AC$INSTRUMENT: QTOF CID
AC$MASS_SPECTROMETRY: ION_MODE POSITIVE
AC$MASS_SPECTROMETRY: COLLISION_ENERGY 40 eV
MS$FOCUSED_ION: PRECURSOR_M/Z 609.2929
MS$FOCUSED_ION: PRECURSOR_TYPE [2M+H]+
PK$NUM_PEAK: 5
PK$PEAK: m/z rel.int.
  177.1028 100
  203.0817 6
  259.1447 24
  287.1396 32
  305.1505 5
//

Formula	C16H20N2O4
Fragments	305.1505 C16H21N2O4+, 287.1396 C16H19N2O3+, 259.1447 C15H19N2O2+, 203.0817 C11H11N2O2+, 177.1028 C10H13N2O+
Name	2,2-dimethyl-3-{[3-(2-oxopyrrolidin-1-yl)phenyl]carbamoyl}propanoic acid
Smiles	CC(C)(CC(=O)Nc1cccc(N2CCCC2=O)c1)C(=O)O
